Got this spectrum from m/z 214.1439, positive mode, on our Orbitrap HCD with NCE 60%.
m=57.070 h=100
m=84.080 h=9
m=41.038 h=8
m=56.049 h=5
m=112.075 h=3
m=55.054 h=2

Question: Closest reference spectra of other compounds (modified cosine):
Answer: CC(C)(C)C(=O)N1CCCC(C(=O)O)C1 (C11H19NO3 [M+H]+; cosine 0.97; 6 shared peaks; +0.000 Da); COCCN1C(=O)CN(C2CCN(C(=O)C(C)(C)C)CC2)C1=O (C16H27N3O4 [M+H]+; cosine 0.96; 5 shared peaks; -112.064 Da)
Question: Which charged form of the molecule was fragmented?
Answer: [M+H]+
Question: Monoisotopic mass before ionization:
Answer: 213.1365
Question: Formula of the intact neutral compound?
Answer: C11H19NO3
Question: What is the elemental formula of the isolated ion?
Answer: C11H20NO3+
Question: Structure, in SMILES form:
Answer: CC(C)(C)C(=O)N1CCC(C(=O)O)CC1
